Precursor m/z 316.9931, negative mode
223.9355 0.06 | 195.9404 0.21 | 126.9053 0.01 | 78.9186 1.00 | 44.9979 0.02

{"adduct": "[M-H]-", "formula": "C14H11BrN2O2", "diagnostic_ions": "78.9186 = bromide", "class": "Indoles and derivatives / Indolines", "smiles": "O=C1Nc2ccc(Br)cc2C1(O)Cc1ccccn1", "instrument": "Orbitrap ID-X", "collision_energy": "NCE 60%"}
